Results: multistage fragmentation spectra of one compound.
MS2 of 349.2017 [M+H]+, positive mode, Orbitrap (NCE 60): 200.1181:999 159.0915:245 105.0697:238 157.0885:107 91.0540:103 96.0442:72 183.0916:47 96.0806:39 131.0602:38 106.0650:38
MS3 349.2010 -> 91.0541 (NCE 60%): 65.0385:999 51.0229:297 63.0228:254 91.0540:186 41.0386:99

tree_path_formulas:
C21H25N4O+ -(C14H18N4O)-> C7H7+
formula	C21H24N4O
smiles	Cc1nn(-c2ccccn2)c(C)c1CCNC(=O)CCc1ccccc1
